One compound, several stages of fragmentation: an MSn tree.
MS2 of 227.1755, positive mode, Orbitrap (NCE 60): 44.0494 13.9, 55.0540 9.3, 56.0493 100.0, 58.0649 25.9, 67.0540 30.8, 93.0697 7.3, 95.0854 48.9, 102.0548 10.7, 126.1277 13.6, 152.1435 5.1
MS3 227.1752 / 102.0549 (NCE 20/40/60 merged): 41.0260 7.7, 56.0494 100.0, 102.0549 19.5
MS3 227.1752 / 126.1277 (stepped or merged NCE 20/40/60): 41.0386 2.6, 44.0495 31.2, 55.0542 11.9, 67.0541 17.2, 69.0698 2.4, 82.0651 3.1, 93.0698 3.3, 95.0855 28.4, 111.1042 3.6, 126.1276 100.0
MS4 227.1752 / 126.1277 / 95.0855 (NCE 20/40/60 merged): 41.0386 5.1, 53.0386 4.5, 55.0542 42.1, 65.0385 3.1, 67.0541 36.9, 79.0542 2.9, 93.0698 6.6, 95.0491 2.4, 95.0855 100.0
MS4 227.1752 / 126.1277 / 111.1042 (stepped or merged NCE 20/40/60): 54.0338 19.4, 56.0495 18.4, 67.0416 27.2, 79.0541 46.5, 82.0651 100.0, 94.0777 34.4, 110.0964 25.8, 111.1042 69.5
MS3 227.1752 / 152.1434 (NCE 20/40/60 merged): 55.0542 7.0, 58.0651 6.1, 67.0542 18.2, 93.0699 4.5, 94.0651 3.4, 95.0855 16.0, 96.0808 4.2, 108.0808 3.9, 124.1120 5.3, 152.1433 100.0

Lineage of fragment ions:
C12H23N2O2+, minus C8H15N gives C4H8NO2+
C12H23N2O2+, minus C4H7NO2 gives C8H16N+, minus CH5N gives C7H11+
C12H23N2O2+, minus C4H7NO2 gives C8H16N+, minus CH3 gives C7H13N+
C12H23N2O2+, minus C2H5NO2 gives C10H18N+
- Precursor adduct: [M+H]+
- Composition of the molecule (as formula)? C12H22N2O2
- Which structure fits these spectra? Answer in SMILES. CN1CCN(CC(=O)O)C2(CCCCC2)C1
